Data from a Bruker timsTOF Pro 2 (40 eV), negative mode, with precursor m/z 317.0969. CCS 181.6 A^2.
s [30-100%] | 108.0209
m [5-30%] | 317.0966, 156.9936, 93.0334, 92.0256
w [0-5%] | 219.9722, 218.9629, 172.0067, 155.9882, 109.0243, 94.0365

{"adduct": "[M-H]-", "formula": "C16H18N2O3S", "smiles": "O=S(=O)(c1ccccc1O)N1CCC(c2ccncc2)CC1"}
